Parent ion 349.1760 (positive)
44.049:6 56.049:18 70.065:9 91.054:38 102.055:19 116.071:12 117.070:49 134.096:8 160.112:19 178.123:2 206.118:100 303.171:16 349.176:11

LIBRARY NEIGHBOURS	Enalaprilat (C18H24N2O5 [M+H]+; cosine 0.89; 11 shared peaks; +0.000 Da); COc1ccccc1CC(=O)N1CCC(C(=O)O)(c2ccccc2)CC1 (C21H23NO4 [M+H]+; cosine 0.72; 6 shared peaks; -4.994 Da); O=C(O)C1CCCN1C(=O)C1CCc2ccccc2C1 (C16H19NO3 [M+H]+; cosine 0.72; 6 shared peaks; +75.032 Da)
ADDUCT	[M+H]+
FORMULA	C18H24N2O5
SMILES	CC(NC(CCc1ccccc1)C(=O)O)C(=O)N1CCCC1C(=O)O
NAME	Enalaprilat
INSTRUMENT	Orbitrap ID-X
COLLISION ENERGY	stepped or merged NCE 20/30/60
